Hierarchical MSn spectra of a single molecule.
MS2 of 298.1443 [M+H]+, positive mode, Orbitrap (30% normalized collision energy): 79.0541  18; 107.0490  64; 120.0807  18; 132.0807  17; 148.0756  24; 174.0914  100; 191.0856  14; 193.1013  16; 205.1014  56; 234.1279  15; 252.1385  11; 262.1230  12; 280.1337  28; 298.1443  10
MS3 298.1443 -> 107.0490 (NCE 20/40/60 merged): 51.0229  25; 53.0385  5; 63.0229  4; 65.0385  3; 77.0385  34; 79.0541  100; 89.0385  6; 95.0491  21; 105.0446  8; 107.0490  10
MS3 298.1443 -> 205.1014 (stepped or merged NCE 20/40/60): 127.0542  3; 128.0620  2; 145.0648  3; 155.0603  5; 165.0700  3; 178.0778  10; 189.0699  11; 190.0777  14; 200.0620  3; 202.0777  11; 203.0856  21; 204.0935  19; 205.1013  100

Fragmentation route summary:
C18H20NO3+ -(C11H13NO2)-> C7H7O+
C18H20NO3+ -(C2H7NO3)-> C16H13+
Formula: C18H19NO3
Class: Organoheterocyclic compounds > Pyrrolidines
Name: L-Clausenamide
Smiles: CN1C(=O)C(O)C(c2ccccc2)C1C(O)c1ccccc1
Reported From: Clausena lansium, Clausena dunniana and 1 more
